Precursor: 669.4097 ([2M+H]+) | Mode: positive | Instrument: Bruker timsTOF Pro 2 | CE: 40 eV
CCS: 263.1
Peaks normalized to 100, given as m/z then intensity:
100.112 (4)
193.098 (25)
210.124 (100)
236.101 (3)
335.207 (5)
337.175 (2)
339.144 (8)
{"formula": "C17H26N4O3", "fragments": "335.207 C17H27N4O3+, 210.124 C10H16N3O2+, 193.098 C10H13N2O2+, 100.112 C6H14N+", "smiles": "Cc1cc(C(=O)N2CCC(NC(=O)NC3CCCCC3)CC2)on1"}
